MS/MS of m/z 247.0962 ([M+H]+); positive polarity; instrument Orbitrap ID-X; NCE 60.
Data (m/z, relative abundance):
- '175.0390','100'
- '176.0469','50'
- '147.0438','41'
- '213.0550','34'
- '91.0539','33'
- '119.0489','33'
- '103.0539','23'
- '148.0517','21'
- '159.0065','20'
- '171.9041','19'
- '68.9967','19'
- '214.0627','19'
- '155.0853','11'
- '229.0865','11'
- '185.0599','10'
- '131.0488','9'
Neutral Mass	246.0892
Diagnostic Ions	91.0539 = benzyl/tropylium
Formula	C14H14O4
Class	Furanocoumarins
Smiles	CC(C)(O)C1Cc2cc3ccc(=O)oc3cc2O1
Name	Nodakenetin
